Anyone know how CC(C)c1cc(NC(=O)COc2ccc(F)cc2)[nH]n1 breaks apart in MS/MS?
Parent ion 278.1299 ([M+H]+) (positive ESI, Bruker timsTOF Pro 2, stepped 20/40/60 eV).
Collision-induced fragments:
(95.0297,15);(96.0562,11);(110.0721,100);(125.0406,10);(125.0956,81);(138.1034,25);(166.0983,35);(167.1056,21);(260.1191,15);(278.1305,80)
